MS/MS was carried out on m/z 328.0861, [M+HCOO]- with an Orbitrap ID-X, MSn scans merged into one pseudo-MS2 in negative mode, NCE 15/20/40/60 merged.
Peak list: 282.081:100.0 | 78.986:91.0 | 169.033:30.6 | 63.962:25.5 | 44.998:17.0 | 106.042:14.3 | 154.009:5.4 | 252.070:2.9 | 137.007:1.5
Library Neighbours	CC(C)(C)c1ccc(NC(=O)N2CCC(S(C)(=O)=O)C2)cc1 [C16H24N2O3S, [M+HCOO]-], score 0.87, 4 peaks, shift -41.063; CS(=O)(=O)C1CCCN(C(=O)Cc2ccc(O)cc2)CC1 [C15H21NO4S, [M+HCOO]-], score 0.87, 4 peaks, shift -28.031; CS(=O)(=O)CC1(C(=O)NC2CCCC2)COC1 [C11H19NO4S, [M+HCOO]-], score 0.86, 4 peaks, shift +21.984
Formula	C13H17NO4S
Fragments	282.081 C13H16NO4S-; 169.033 C8H9O2S-; 78.986 CH3O2S-
Smiles	Cc1ccc(C(=O)NC2CCOC2)cc1S(C)(=O)=O
